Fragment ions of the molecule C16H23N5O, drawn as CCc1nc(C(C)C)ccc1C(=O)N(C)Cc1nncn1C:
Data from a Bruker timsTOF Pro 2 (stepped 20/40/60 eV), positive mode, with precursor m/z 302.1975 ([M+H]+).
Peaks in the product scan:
strong (>30%): 176.108 [C11H14NO+]
medium (5-30%): 132.082 [C9H10N+] 133.089 [C9H11N+] 148.113 [C10H14N+] 160.077 [C10H10NO+] 302.198 [C16H24N5O+]
weak (<5%): 91.055 [C7H7+] 93.071 106.066 [C7H8N+] 120.082 [C8H10N+] 161.084
CCS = 171.9
